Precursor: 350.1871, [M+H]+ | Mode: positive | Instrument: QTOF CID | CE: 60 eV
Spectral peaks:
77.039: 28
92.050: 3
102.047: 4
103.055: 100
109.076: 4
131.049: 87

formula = C21H23N3O2
smiles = C=Cc1ccc(C(=O)N2CCCC(C(=O)Nc3ccc(C)cn3)C2)cc1
name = 1-(4-ethenylbenzoyl)-N-(5-methylpyridin-2-yl)piperidine-3-carboxamide
